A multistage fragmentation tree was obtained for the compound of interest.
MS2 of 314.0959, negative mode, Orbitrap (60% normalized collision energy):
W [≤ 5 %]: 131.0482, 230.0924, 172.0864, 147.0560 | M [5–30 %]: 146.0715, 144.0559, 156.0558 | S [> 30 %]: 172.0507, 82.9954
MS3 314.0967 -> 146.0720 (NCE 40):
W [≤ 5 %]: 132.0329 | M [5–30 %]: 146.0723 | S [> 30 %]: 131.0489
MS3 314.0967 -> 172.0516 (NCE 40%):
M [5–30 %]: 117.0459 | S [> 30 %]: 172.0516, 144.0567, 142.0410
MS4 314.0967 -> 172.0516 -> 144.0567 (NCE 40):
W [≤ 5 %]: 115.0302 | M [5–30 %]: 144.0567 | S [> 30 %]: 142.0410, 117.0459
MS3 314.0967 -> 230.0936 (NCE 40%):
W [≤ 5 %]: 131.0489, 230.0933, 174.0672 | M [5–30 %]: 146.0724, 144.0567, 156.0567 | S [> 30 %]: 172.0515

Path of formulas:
C16H16N3O2S- -(C8H8O2S)-> C8H8N3-
C16H16N3O2S- -(C7H10OS)-> C9H6N3O- -(CO)-> C8H6N3-
C16H16N3O2S- -(C4H4S)-> C12H12N3O2-
Determine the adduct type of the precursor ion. [M-H]-. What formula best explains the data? C16H17N3O2S. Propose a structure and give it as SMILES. O=C(Cn1c(NCCCO)nc2ccccc21)c1cccs1.
